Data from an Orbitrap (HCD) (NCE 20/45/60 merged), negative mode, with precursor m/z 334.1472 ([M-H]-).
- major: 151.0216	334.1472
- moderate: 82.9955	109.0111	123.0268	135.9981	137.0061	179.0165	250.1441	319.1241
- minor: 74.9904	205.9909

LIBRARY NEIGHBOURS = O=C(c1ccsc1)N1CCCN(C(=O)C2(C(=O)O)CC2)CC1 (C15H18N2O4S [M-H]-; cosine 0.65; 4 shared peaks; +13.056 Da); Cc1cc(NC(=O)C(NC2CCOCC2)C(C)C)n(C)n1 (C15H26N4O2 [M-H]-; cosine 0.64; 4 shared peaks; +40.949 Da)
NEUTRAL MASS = 335.1555
FORMULA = C18H25NO3S
FRAGMENTS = 250.1441 C14H20NO3-; 151.0216 C8H7OS-; 123.0268 C7H7S-; 109.0111 C6H5S-; 82.9955 C4H3S-
GROUPS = lactam; ketone; thiophene
SMILES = CCCCC(CC)CN1C(=O)C(O)=C(C(C)=O)C1c1cccs1
NAME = 4-acetyl-1-(2-ethylhexyl)-3-hydroxy-5-(2-thienyl)-1,5-dihydro-2H-pyrrol-2-one
